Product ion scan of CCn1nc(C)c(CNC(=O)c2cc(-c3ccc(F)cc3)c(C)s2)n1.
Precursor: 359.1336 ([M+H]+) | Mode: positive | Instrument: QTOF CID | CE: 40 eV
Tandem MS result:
LARGE: [124.087 [C6H10N3+] / 219.028 [C12H8FOS+]]
MEDIUM: [96.056 / 147.061]
SMALL: [191.033 [C11H8FS+]]
